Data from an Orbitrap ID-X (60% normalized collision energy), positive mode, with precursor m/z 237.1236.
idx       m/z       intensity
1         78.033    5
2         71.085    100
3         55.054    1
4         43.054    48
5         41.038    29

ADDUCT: [M+H]+
FORMULA: C12H16N2O3
SMILES: CC(C)(C)CNC(=O)c1ccc(C(=O)O)nc1
NAME: 5-[(2,2-dimethylpropyl)carbamoyl]pyridine-2-carboxylic acid
